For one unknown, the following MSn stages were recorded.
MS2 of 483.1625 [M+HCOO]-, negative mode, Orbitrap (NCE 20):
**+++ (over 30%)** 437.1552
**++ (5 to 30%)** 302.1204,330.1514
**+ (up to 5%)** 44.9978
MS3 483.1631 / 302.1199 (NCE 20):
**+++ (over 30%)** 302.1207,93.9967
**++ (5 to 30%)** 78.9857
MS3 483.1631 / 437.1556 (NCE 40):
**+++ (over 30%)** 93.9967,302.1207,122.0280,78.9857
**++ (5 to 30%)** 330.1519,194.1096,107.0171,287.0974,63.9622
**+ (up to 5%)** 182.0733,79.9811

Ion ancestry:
C22H31N2O6S2-, minus CH2O2 gives C21H29N2O4S2-
1. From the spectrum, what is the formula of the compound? C21H30N2O4S2
2. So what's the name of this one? Mibampator
3. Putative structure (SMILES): CC(CNS(=O)(=O)C(C)C)c1ccc(-c2ccc(CCNS(C)(=O)=O)cc2)cc1
